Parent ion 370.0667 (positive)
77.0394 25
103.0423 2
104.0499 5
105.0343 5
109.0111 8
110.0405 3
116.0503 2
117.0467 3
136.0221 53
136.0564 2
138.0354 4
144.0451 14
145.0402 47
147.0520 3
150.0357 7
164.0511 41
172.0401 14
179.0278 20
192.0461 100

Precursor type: [M+H]+. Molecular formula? C18H12FN3O3S. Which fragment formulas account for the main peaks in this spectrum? 192.0461 C10H7FNO2+; 179.0278 C8H7N2OS+; 164.0511 C9H7FNO+; 150.0357 C8H5FNO+; 145.0402 C8H5N2O+; 138.0354 C7H5FNO+; 104.0499 C7H6N+. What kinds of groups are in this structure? imide; thioether; benzene ring; aryl fluoride. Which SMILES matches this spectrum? O=C1CC(Sc2nnc(-c3ccccc3)o2)C(=O)N1c1ccccc1F. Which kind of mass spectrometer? Bruker timsTOF Pro 2. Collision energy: 40 eV. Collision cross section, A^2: 185.8.
